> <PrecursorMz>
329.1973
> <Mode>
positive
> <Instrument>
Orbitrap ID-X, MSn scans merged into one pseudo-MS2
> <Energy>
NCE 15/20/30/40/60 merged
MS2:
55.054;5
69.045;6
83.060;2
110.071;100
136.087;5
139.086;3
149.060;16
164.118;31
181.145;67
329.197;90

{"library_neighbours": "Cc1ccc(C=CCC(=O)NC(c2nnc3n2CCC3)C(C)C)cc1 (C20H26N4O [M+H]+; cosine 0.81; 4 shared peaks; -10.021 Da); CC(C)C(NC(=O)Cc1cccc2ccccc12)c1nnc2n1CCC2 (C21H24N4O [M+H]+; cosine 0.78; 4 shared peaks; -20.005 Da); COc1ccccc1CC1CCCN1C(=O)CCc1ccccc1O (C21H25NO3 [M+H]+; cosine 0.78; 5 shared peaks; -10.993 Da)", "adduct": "[M+H]+", "formula": "C18H24N4O2", "fragments": "181.145 C9H17N4+; 164.118 C9H14N3+; 149.060 C9H9O2+; 136.087 C7H10N3+; 110.071 C5H8N3+; 69.045 C3H5N2+; 55.054 C4H7+", "groups": "amide; phenol; benzene ring; piperidine; imidazole", "smiles": "CCc1ccc(O)c(C(=O)NC2CCN(c3nccn3C)CC2)c1"}
